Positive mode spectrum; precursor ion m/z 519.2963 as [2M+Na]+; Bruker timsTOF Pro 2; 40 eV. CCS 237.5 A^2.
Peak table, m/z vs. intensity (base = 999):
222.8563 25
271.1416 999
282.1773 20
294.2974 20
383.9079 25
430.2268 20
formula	C14H20N2O2
groups	amide; methoxy; primary amine; benzene ring; piperidine
name	1-(3-methoxy-4-methylbenzoyl)piperidin-4-amine
smiles	c1(C)ccc(C(=O)N2CCC(N)CC2)cc1OC
